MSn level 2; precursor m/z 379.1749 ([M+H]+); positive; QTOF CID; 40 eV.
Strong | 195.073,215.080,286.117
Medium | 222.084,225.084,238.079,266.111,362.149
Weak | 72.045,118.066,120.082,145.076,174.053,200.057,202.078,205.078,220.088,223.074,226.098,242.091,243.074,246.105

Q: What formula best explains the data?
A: C19H21F3N4O
Q: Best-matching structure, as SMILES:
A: Cc1nc2c(c(C(F)(F)F)n1)CC(C(=O)NCCNc1ccccc1)CC2
